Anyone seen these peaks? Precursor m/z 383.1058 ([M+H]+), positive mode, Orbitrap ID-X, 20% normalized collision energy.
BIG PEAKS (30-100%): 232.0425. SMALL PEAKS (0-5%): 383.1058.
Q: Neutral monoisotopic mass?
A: 382.0987
Q: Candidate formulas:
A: C20H18N2O4S (-0.5 ppm), C10H23ClN2O11 (-1.3 ppm), C13H12F6N6O (+2.2 ppm), C21H19FN2S2 (+3.0 ppm), C23H17F3S (-4.7 ppm); 83 CHNOPSFCl formulas within 5 ppm
Q: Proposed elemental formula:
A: C20H18N2O4S
Q: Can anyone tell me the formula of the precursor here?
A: C20H19N2O4S+
Q: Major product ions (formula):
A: 232.0425 C12H10NO2S+
Q: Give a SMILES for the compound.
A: COc1cccc2c(SCC(=O)Nc3ccc4c(c3)OCCO4)nccc12
